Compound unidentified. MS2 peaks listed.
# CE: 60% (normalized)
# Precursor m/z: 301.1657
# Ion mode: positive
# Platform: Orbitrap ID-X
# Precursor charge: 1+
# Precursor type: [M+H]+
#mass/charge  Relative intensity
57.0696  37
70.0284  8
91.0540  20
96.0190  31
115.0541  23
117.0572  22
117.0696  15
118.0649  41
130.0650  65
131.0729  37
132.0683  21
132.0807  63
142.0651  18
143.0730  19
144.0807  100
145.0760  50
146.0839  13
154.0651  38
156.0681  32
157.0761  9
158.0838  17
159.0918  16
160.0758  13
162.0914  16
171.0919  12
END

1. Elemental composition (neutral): C16H20N4O2
2. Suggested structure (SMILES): CC(C)(C)n1cc(C(=O)N2CC(CO)c3ccccc32)nn1
